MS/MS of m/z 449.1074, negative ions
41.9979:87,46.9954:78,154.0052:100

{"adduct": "[M+Cl]-", "formula": "C19H27ClN2O4S", "diagnostic_ions": "41.9979 = cyanate", "rdbe": "7", "smiles": "COC(=O)C(CCSC)NC(=O)C(CC(C)C)NC(=O)c1ccc(Cl)cc1", "instrument": "Orbitrap ID-X", "collision_energy": "NCE 60%"}
